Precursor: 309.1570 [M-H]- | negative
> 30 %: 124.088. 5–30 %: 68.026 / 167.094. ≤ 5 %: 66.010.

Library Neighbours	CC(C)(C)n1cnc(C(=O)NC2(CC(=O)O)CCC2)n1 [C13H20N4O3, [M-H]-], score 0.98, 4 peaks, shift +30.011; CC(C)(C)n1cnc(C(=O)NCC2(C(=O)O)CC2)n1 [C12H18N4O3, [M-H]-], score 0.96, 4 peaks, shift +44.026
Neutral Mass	310.1641
Formula	C14H22N4O4
Fragments	167.094 C7H11N4O-, 124.088 C6H10N3-, 68.026 C2H2N3-
Smiles	n1c(C(=O)NC2(CC(=O)O)CCCOC2)ncn1C(C)(C)C
Name	2-[3-(1-tert-butyl-1H-1,2,4-triazole-3-amido)oxan-3-yl]acetic acid
Instrument	Bruker timsTOF Pro 2
Collision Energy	40 eV
Ccs	182.9
